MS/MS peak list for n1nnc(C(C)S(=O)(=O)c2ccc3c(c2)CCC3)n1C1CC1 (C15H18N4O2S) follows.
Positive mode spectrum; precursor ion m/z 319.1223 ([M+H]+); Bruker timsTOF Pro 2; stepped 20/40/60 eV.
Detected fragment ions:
mz,intensity,formula
94.0657,29,
115.0548,26,C9H7+
117.0703,45,C9H9+
138.0905,29,
158.1096,38,
165.0373,50,C9H9OS+
276.1058,65,
319.1231,100,C15H19N4O2S+
Ion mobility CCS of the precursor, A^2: 172.4
